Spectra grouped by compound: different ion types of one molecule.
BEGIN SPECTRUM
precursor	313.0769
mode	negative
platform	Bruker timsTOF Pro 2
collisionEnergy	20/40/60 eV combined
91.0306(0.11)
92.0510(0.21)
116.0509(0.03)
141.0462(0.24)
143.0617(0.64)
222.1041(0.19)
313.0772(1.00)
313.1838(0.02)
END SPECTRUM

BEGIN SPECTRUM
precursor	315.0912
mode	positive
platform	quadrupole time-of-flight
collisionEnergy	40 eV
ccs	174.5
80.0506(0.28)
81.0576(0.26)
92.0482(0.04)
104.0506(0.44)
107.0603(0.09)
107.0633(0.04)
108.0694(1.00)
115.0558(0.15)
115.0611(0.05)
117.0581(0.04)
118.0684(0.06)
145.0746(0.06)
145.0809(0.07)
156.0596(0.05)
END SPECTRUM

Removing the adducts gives 314.0842 from 313.0769 as [M-H]-; 314.0839 from 315.0912 as [M+H]+.
Q: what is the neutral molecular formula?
C15H14N4O2S
Annotated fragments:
from the [M-H]- precursor, 143.0617 C9H7N2-; 141.0462 C9H5N2-; 92.0510 C6H6N-; 91.0306 C5H3N2-
Structure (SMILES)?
Cc1cccc(NS(=O)(=O)c2cnn(-c3ccccc3)c2)n1
